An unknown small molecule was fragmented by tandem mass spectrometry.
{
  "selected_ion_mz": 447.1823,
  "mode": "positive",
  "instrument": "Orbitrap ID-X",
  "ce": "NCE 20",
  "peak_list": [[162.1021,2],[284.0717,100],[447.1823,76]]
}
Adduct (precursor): [M+H]+. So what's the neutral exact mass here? 446.1754. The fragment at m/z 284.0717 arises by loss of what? C9H13N3. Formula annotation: C25H23FN4O3. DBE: 16. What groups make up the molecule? amide; lactam; benzene ring; pyridine; piperazine; aryl fluoride. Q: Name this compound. 4-[(4-FLUOROPHENYL)METHYL]-6-[4-(PYRIDIN-2-YL)PIPERAZINE-1-CARBONYL]-3,4-DIHYDRO-2H-1,4-BENZOXAZIN-3-ONE. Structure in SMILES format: O=C(c1ccc2c(c1)N(Cc1ccc(F)cc1)C(=O)CO2)N1CCN(c2ccccn2)CC1.
